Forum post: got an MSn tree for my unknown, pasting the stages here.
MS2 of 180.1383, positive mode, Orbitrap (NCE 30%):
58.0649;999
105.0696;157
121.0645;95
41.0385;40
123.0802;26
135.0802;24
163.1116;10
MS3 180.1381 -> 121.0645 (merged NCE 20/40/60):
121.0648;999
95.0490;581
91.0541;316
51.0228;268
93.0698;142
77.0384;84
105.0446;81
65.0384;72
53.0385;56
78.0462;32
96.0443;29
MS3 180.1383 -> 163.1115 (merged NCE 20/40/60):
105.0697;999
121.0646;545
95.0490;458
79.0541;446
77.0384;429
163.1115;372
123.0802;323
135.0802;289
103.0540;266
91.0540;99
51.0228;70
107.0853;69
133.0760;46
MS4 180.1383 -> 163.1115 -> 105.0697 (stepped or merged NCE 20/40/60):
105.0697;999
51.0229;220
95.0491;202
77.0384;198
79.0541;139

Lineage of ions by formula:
C11H18NO+ -(C3H9N)-> C8H9O+
C11H18NO+ -(H3N)-> C11H15O+ -(C3H6O)-> C8H9+
Question: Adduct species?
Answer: [M+H]+
Question: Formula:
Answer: C11H17NO
Question: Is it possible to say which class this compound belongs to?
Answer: Benzenoids / Phenol ethers
Question: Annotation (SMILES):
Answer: Cc1cccc(C)c1OCC(C)N
Question: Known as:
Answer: Mexiletine
